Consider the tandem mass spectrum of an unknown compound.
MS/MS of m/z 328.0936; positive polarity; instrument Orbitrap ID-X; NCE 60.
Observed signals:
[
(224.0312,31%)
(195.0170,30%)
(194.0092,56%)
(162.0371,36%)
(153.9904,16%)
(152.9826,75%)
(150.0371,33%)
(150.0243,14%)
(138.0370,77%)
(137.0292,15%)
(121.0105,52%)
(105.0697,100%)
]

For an [M+H]+ ion, the uncharged species has mass 328.0936 - 1.0073 = 327.0863 Da.
Within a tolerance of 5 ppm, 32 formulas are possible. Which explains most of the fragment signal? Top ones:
C17H17N3S2 -0.2 ppm, 100%
C11H16F3N3O3S -0.4 ppm, 90%
C14H18FN3OS2 -3.7 ppm, 100%
Result: C17H17N3S2 (-0.2 ppm, RDBE 11). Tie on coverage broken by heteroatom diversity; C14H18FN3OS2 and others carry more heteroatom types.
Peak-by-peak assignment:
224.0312 C9H10N3S2+, loss of C8H8
121.0105 C7H5S+, loss of C10H13N3S
105.0697 C8H9+, loss of C9H9N3S2
Our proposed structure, Cc1nc(C)c(-c2ccc(SCc3ccccc3C)nn2)s1, matches the formula C17H17N3S2.
